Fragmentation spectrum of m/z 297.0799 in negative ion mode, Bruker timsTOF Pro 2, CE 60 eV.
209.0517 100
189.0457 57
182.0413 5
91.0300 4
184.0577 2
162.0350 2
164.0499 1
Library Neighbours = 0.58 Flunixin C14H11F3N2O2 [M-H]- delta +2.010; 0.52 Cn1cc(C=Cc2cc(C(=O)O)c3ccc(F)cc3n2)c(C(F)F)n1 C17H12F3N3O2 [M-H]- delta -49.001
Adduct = [M-H]-
Candidate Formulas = C8H16F5N2O2P (+0.7 ppm), C15H11FN4O2 (+1.9 ppm), C8H8F2N10O (+7.1 ppm); 45 CHNOPSFCl formulas within 10 ppm
Formula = C15H11FN4O2
Groups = carboxylic acid, benzene ring, pyridine, aryl fluoride
Smiles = Cn1nncc1C=Cc1cc(C(=O)O)c2ccc(F)cc2n1
